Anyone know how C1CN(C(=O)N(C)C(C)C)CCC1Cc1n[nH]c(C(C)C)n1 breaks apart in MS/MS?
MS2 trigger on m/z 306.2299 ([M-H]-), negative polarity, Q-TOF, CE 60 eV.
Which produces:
mz  Int.
80.051  168
108.057  361
123.080  1000
162.103  275
191.130  128
207.162  142
Collision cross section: 187.0
